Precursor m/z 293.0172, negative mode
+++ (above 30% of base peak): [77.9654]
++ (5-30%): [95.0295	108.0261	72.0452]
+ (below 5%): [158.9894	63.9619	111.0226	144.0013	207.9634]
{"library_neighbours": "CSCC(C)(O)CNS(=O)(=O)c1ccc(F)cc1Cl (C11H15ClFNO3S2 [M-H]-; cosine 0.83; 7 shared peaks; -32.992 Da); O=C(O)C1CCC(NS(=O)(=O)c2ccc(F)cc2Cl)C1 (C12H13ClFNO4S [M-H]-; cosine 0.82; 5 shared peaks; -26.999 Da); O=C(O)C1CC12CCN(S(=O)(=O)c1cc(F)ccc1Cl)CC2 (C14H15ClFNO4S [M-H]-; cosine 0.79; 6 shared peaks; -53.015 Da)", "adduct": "[M-H]-", "neutral_mass": "294.0241", "formula": "C10H12ClFN2O3S", "smiles": "CNC(=O)CCNS(=O)(=O)c1ccc(F)cc1Cl", "instrument": "Bruker timsTOF Pro 2", "collision_energy": "60 eV", "ccs": "158.6"}
